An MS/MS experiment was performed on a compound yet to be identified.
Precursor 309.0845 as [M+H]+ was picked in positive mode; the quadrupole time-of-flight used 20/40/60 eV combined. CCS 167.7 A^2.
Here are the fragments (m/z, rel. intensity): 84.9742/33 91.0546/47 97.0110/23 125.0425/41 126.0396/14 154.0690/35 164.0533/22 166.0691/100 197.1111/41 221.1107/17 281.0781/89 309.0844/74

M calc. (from [M+H]+): 309.0845 - 1.0073 = 308.0772 Da
68 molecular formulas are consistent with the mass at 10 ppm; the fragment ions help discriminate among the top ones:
C10H17FN4O2S2 -1.5 ppm, 97%
C13H16N4OS2 +2.2 ppm, 97%
C11H21N2O2PS2 -3.2 ppm, 97%
C12H18ClFN2O2S +3.5 ppm, 97%
Equal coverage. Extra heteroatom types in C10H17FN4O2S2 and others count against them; C13H16N4OS2 stands (+2.2 ppm, RDBE 8).
Subformula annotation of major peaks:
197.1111 C10H17N2S+, loss of C3N2OS
166.0691 C9H12NS+, loss of C4H5N3OS
164.0533 C9H10NS+, loss of C4H7N3OS
154.0690 C8H12NS+, loss of C5H5N3OS
125.0425 C7H9S+, loss of C6H8N4OS
97.0110 C5H5S+, loss of C8H12N4OS
Proposed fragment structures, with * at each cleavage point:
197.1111 *N(C)CC1CCCc2sc(C)nc21
166.0691 *CC1CCCc2sc(C)nc21
164.0533 *CC1CCCc2sc(C)nc21
154.0690 *C1CCCc2sc(C)nc21
Formula C13H16N4OS2 - structure c12sc(C)nc1C(CN(C)C(=O)c1csnn1)CCC2.
